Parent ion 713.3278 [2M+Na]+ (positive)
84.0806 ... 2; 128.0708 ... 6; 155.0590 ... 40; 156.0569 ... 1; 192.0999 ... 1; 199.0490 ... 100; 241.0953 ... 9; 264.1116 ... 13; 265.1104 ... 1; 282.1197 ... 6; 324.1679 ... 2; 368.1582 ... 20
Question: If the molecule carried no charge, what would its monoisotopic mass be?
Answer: 345.1689
Question: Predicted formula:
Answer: C18H23N3O4
Question: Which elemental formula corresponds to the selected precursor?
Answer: C36H46N6NaO8+
Question: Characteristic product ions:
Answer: 84.0806 = tetrahydropyridinium (piperidine type)
Question: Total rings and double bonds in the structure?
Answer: 9
Question: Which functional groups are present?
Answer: ester, carbamate, pyridine, piperidine, imidazole
Question: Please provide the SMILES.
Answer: Cc1cccc2nc(C(=O)OC3CCN(C(=O)OC(C)C)CC3)cn12
Question: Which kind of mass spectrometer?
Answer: Bruker timsTOF Pro 2
Question: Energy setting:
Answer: 60 eV
Question: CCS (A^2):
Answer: 265.7
